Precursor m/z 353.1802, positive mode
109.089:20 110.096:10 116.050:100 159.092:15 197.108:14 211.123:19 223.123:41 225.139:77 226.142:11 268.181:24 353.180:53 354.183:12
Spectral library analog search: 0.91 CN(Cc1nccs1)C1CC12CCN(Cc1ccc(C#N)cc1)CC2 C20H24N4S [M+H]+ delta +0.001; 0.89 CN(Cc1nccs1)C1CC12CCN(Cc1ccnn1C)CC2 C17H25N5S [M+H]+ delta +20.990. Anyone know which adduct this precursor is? [M+H]+. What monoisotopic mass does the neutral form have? 352.1722. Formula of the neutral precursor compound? C20H24N4S. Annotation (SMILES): CN(Cc1nccs1)C1CC12CCN(Cc1cccc(C#N)c1)CC2. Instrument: Bruker timsTOF Pro 2. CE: 20/40/60 eV combined. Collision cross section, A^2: 179.9.
